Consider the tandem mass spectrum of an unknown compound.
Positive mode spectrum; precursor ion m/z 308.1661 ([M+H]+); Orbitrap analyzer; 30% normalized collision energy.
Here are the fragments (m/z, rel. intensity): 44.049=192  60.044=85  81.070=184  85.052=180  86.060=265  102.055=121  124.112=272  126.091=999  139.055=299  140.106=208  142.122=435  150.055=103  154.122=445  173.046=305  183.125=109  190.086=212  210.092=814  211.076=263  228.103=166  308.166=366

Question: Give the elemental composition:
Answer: C17H22FNO3
Question: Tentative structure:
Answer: Cc1ccc(F)c(OCC(=O)N2CCOC3CCCCC32)c1
